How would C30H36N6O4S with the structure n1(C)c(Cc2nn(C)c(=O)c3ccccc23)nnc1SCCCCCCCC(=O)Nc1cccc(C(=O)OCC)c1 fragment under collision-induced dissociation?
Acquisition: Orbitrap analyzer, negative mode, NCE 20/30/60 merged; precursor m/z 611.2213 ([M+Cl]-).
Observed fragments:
MZ: 57.975, 254.104, 270.044, 284.060, 285.068, 286.076, 575.242, 611.219
Relative: 25, 7, 3, 28, 22, 58, 100, 24
ion: -, C13H12N5O-, -, -, -, -, C30H35N6O4S-, -
